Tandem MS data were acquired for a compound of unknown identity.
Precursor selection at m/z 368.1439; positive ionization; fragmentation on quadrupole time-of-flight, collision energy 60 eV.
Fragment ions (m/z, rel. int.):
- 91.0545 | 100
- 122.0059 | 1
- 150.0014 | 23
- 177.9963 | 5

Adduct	[M+H]+
Formula	C20H21N3O2S
Smiles	O=C(NCC1CCCN1Cc1ccccc1)c1cnc(-c2ccco2)s1
Name	N-[(1-benzylpyrrolidin-2-yl)methyl]-2-(furan-2-yl)-1,3-thiazole-5-carboxamide
